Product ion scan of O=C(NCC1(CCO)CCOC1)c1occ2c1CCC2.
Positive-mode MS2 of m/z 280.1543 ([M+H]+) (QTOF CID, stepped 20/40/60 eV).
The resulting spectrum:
Low, up to 5%	79.055 [C6H7+]; 109.066 [C7H9O+]; 128.108 [C7H14NO+]; 154.087 [C8H12NO2+]; 164.072 [C9H10NO2+]
Mid, 5 to 30%	77.040 [C6H5+]; 152.072 [C8H10NO2+]; 262.144 [C15H20NO3+]
High, over 30%	135.045 [C8H7O2+]; 280.155 [C15H22NO4+]
CCS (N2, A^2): 164.2
